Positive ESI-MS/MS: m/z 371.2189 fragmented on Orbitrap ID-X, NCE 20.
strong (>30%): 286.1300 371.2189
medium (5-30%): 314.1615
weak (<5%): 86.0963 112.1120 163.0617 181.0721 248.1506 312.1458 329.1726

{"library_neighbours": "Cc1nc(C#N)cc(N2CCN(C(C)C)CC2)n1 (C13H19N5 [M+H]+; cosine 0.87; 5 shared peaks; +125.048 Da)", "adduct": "[M+H]+", "formula": "C19H26N6O2", "fragments": "314.1615 C16H20N5O2+, 286.1300 C14H16N5O2+, 163.0617 C7H7N4O+", "smiles": "CC(C)N1CCN(c2ncc(C(=O)Nc3ccc(OC)cc3)c(N)n2)CC1"}
